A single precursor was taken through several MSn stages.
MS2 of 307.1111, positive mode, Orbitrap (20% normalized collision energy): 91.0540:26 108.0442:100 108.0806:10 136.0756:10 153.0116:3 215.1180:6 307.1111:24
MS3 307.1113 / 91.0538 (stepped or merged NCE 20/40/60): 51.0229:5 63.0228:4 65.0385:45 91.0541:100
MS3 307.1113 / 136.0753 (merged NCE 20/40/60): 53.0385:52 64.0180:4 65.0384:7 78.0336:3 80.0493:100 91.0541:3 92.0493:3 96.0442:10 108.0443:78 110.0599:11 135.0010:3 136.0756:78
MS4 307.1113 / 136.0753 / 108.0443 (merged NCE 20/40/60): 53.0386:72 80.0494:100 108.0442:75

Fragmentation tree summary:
C15H19N2O3S+, minus C8H12N2O3S gives C7H7+
C15H19N2O3S+, minus C7H9NO2S gives C8H10NO+, minus C2H4 gives C6H6NO+
1. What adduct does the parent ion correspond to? [M+H]+
2. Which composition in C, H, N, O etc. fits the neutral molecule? C15H18N2O3S
3. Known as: N-[(2-ETHOXYPYRIDIN-3-YL)METHYL]-1-PHENYLMETHANESULFONAMIDE
4. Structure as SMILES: CCOc1ncccc1CNS(=O)(=O)Cc1ccccc1
